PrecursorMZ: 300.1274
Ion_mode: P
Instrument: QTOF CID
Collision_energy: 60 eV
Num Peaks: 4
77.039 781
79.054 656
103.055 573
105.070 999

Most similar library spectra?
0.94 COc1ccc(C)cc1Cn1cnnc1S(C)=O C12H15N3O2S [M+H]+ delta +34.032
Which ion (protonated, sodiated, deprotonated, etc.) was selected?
[M+H]+
Which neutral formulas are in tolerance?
C14H21NO4S (+3.3 ppm), C17H18ClN3 (+4.0 ppm), C15H14FN5O (+6.3 ppm), C9H19F2N5O2S (-8.8 ppm); 27 CHNOPSFCl formulas within 10 ppm
Which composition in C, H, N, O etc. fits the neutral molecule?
C14H21NO4S
Annotate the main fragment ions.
105.070 C8H9+, 79.054 C6H7+, 77.039 C6H5+
Diagnostic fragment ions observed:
77.039 = phenyl
What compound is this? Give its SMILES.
CCc1ccccc1S(=O)(=O)N(CCC(=O)O)C(C)C
